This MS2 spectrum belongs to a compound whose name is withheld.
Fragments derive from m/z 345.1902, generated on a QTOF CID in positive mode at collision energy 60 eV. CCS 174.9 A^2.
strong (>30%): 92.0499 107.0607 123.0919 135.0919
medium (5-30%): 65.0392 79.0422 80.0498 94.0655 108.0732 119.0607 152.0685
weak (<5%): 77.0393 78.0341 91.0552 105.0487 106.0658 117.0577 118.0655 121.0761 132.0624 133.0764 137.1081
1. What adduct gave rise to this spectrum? [M+H]+
2. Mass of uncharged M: 344.1824
3. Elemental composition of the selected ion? C16H24F3N4O+
4. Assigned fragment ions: 135.0919 C8H11N2+; 123.0919 C7H11N2+; 119.0607 C7H7N2+; 107.0607 C6H7N2+; 92.0499 C6H6N+
5. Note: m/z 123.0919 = C7H11N2+
6. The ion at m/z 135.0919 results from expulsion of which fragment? C8H13F3N2O
7. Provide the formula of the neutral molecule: C16H23F3N4O
8. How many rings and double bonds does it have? 6
9. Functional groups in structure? amide; secondary amine; aniline nitrogen; pyridine; piperidine; trifluoromethyl
10. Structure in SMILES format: CC(=O)N1CC(NCc2cnccc2N(C)C)CCC1C(F)(F)F
